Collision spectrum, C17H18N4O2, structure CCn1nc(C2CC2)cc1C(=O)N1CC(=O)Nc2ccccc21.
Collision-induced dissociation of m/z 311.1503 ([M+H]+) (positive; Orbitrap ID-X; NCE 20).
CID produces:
mz,intensity
147.0552,16
149.1073,2
153.0657,16
163.0865,20
175.0502,9
181.0971,5
198.0219,3
283.1554,4
311.1500,100
